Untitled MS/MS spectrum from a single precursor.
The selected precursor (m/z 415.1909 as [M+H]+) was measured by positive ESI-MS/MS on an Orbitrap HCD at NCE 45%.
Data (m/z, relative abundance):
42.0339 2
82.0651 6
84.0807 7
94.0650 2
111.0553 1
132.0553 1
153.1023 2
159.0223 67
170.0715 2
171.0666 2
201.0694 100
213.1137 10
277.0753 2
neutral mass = 414.1838
precursor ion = C20H27N6O2S+
fragments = 213.1137 C12H13N4+; 201.0694 C8H13N2O2S+; 159.0223 C5H7N2O2S+; 84.0807 C5H10N+; 82.0651 C5H8N+
formula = C20H26N6O2S
rdbe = 11
groups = aniline nitrogen; nitrile; sulfonamide; pyridine; pyrrolidine; pyrazole
smiles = Cc1nn(C(C)C)c(C)c1S(=O)(=O)N1CCC2CN(c3ccc(C#N)cn3)CC21
